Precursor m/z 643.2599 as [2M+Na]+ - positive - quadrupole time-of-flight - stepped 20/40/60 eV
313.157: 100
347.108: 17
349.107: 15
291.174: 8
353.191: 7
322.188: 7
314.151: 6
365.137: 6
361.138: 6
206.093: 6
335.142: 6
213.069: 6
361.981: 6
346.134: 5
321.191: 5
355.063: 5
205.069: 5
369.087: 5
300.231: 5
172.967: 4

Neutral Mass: 310.1351
Formula: C15H22N2O3S
Smiles: CCc1ccc(C(C)NC(=O)N2CCS(=O)(=O)CC2)cc1
